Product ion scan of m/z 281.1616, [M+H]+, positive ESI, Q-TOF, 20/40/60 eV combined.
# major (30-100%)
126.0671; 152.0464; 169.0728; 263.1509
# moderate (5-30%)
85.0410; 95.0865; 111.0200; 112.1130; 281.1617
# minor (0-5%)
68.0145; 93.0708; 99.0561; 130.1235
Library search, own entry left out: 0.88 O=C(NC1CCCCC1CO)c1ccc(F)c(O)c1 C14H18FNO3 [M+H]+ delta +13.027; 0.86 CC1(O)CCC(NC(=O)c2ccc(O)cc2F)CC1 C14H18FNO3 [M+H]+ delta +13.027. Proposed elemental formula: C13H20N4O3. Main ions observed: 263.1509 C13H19N4O2+; 169.0728 C6H9N4O2+; 152.0464 C6H6N3O2+; 126.0671 C5H8N3O+; 95.0865 C7H11+. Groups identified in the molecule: alcohol; methoxy; urea; pyrimidine. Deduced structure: COc1cc(NC(=O)NCC2(O)CCCCC2)ncn1.
